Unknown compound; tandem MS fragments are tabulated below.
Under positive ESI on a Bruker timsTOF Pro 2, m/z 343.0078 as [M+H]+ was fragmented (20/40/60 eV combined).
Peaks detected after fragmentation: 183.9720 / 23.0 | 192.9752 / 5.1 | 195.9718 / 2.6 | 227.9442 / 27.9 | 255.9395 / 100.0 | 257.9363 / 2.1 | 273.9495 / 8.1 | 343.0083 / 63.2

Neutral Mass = 341.9997
Precursor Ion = C14H13Cl2N2O2S+
Fragments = 255.9395 C10H4Cl2NOS+; 227.9442 C9H4Cl2NS+; 192.9752 C9H4ClNS+
Neutral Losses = C4H9NO (morpholine) to 255.9395
Formula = C14H12Cl2N2O2S
Rdbe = 9
Groups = amide; benzene ring; morpholine; thiazole; aryl chloride
Smiles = O=C(c1csc(-c2ccc(Cl)cc2Cl)n1)N1CCOCC1
